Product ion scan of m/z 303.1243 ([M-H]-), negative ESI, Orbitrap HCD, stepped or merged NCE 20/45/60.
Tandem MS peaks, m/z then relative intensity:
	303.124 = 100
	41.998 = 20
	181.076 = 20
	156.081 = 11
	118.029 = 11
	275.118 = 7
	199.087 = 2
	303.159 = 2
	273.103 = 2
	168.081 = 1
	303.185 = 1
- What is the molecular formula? C18H16N4O
- 2D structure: C(=NNC(=O)c1cc2cc(C)ccc2nc1C)c1cccnc1
